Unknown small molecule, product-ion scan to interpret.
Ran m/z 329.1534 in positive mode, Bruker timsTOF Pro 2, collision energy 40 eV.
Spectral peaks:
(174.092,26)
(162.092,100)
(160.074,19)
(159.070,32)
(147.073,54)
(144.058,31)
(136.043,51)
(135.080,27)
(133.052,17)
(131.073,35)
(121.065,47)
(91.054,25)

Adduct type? [M+H]+. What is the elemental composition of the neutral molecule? C15H24N2O4S. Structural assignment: CCN(CC)S(=O)(=O)N1CCOC(c2cccc(OC)c2)C1.
